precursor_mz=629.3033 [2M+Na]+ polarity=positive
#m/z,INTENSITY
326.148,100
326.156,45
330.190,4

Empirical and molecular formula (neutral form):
C16H21N3O3
Interpreted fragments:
326.148 C16H21N3NaO3+
Rings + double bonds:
8
Instrument:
Bruker timsTOF Pro 2
Collision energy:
40 eV
Collision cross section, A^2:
245.4
